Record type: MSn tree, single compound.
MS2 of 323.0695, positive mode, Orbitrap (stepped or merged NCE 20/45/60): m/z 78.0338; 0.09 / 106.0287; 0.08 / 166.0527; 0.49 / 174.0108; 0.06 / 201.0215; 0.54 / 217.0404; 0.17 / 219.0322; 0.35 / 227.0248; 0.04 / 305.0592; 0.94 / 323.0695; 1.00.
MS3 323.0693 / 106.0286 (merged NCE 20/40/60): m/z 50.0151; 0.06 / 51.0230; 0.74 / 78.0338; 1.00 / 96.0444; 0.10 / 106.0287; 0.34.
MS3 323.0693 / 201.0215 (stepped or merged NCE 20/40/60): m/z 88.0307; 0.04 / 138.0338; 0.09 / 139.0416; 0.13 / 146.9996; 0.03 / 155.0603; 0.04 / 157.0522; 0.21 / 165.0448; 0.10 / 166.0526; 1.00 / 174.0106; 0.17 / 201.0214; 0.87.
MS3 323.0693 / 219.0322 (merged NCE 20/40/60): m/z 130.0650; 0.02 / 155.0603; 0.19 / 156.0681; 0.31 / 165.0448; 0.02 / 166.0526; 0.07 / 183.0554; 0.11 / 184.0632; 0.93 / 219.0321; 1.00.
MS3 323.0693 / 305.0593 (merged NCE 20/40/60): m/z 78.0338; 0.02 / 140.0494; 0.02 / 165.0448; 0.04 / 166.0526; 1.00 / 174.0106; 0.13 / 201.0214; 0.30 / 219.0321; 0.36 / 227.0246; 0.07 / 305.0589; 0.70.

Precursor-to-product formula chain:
C17H12ClN4O+, minus C11H8ClN3 gives C6H4NO+
C17H12ClN4O+, minus C6H6N2O gives C11H6ClN2+
C17H12ClN4O+, minus H2O gives C17H10ClN4+
adduct: [M+H]+
formula: C17H11ClN4O
smiles: O=C(Nc1cc(Cl)cc2c1[nH]c1cnccc12)c1cccnc1
